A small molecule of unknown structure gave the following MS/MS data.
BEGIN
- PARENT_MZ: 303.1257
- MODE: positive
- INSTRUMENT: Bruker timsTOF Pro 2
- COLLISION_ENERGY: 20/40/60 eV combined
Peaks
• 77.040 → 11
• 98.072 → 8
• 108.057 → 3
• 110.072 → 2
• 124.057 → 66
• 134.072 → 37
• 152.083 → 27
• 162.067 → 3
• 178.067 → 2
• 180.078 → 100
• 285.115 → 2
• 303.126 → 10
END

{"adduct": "[M+H]+", "formula": "C15H15FN4O2", "groups": "amide; lactam; benzene ring; pyrazole; aryl fluoride", "smiles": "Cn1ccc(NC(=O)C2CC(=O)N(c3ccccc3F)C2)n1"}
